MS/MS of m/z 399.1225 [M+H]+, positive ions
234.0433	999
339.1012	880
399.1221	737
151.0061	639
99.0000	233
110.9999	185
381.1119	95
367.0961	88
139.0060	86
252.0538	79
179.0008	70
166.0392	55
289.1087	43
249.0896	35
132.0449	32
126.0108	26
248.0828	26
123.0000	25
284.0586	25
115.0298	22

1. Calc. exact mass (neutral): 398.1146
2. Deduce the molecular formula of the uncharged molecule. C20H19ClN4O3
3. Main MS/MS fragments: 339.1012 C18H16ClN4O+, 234.0433 C11H9ClN3O+, 110.9999 C6H4Cl+
4. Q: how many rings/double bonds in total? 13
5. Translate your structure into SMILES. c1ccc(CC(=O)OC)cc1NC(=O)c1nc(CC)n(-c2ccccc2Cl)n1
6. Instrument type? Bruker timsTOF Pro 2
7. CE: stepped 20/40/60 eV
8. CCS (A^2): 204.3
